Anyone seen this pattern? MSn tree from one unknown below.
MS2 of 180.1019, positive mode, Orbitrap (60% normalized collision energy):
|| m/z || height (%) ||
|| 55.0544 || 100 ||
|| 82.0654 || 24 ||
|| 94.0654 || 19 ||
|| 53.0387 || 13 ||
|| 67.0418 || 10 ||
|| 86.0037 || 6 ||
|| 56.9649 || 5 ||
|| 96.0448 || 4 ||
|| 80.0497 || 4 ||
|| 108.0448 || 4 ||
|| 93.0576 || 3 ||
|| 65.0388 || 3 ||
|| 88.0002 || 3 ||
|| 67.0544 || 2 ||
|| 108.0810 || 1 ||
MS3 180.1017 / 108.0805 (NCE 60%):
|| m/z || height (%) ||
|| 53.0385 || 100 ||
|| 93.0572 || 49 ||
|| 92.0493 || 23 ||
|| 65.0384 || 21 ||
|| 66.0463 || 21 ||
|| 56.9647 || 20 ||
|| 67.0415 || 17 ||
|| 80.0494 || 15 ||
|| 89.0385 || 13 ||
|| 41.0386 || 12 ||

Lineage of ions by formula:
C10H14NO2+, minus C3H4O2 gives C7H10N+
Question: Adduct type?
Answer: [M+H]+
Question: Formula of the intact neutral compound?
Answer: C10H13NO2
Question: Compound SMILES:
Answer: Cc1c(C(=O)O)ccn1CC1CC1
